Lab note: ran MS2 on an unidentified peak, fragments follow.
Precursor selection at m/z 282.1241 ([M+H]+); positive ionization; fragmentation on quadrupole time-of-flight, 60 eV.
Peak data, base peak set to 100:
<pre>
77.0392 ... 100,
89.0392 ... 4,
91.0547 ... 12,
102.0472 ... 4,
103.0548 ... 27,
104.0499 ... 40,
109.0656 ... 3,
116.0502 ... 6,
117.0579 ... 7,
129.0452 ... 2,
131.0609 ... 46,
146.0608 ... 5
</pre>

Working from [M+H]+: M = 282.1241 - 1.0073 = 281.1168 Da.
There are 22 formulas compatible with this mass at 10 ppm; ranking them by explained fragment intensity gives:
C16H15N3O2 +1.4 ppm, 100%
C13H16FN3O3 -2.7 ppm, 100%
C9H12FN9O +6.9 ppm, 100%
C11H16ClN7 +4.5 ppm, 99%
C9H15N9S -1.0 ppm, 97%
Fragment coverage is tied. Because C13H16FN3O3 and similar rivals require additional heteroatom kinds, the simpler C16H15N3O2 is chosen (+1.4 ppm; RDBE 11).
Sub-formulas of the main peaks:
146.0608 C9H8NO+, loss of C7H8N2O
131.0609 C8H7N2+, loss of C8H9NO2
117.0579 C8H7N+, loss of C8H9N2O2
116.0502 C8H6N+, loss of C8H10N2O2
104.0499 C7H6N+, loss of C9H10N2O2
91.0547 C7H7+, loss of C9H9N3O2
77.0392 C6H5+, loss of C10H11N3O2; phenyl
Cleaved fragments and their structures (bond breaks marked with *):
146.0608 *CC(=O)Nc1cccc(C)c1*
131.0609 *Cn1ncc2ccccc21
104.0499 *Nc1cccc(C)c1*
91.0547 *c1cccc(C)c1*
The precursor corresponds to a C16H15N3O2 species with structure n1cc2ccccc2n1CC(=O)Nc1cccc(C)c1O.
